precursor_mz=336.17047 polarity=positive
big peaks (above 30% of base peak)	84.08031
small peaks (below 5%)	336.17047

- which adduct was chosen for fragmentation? [M+H]+
- Candidate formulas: C20H21N3O2 (-0.5 ppm), C12H23ClFN7O (-1.4 ppm), C15H21F4N3O (+3.3 ppm); 19 CHNOPSFCl formulas within 5 ppm
- MolecularFormula: C20H21N3O2
- Key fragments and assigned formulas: 84.08031 C5H10N+
- Proposed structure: c1ccc(COc2ccc(-c3noc(CN4CCCC4)n3)cc2)cc1
- Instrument: Orbitrap ID-X
- Energy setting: NCE 15%
